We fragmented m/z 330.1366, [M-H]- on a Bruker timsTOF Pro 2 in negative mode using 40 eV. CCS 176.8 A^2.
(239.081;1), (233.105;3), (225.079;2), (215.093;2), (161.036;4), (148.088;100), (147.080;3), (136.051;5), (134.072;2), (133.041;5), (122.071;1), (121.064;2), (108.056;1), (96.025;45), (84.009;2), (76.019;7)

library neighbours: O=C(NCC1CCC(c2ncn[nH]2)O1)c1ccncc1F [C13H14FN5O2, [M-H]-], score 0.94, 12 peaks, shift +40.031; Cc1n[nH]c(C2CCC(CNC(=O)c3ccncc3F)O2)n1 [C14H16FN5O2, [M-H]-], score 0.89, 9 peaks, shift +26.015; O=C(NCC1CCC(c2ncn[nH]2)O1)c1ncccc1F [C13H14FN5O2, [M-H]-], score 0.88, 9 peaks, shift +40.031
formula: C16H18FN5O2
precursor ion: C16H17FN5O2-
smiles: O=C(NCC1CCC(c2nc(C3CC3)n[nH]2)O1)c1ccncc1F
name: N-{[(2R,5S)-5-(3-cyclopropyl-1H-1,2,4-triazol-5-yl)oxolan-2-yl]methyl}-3-fluoropyridine-4-carboxamide
